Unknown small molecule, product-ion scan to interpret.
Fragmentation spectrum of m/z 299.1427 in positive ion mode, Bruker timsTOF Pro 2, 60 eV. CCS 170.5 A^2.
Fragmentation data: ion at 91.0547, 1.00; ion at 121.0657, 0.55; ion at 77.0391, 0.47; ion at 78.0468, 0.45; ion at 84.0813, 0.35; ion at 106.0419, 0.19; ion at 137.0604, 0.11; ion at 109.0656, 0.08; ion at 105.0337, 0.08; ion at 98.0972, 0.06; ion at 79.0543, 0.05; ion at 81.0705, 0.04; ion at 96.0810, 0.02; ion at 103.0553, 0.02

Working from [M+H]+: M = 299.1427 - 1.0073 = 298.1354 Da.
Accurate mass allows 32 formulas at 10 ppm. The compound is C14H22N2O3S (+1.0 ppm, 5 rings plus double bonds).
Peak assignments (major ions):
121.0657 C8H9O+, loss of C6H14N2O2S
91.0547 C7H7+, loss of C7H16N2O3S
84.0813 C5H10N+, loss of C9H13NO3S; tetrahydropyridinium (piperidine type)
78.0468 C6H6+, loss of C8H17N2O3S
77.0391 C6H5+, loss of C8H18N2O3S; phenyl
Correct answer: N1CCCCC1CNS(=O)(=O)c1ccc(OC)cc1C with formula C14H22N2O3S
